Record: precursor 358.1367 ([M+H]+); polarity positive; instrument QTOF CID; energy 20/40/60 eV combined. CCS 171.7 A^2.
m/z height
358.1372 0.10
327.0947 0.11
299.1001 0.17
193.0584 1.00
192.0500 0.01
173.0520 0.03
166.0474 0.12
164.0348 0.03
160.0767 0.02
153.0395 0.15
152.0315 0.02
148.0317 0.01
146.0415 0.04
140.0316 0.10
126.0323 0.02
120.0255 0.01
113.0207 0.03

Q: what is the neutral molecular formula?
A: C19H17F2N3O2
Q: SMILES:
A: c1(-n2ccc(COc3cccc(CC(=O)NC)c3)n2)ccc(F)cc1F
